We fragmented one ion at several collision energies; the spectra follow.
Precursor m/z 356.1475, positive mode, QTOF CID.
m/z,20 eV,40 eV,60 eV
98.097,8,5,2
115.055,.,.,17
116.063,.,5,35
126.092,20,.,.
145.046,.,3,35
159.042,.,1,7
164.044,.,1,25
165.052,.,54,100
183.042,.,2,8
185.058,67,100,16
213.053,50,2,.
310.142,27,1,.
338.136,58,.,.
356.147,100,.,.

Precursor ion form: [M+H]+. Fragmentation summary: 338.136 C18H19F3NO2+, 310.142 C17H19F3NO+, 213.053 C11H8F3O+, 185.058 C10H8F3+, 126.092 C7H12NO+. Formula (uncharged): C18H20F3NO3. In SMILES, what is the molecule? CC1CC(C(=O)O)CN(C(=O)C2(c3cccc(C(F)(F)F)c3)CC2)C1. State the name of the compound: 5-methyl-1-{1-[3-(trifluoromethyl)phenyl]cyclopropanecarbonyl}piperidine-3-carboxylic acid.
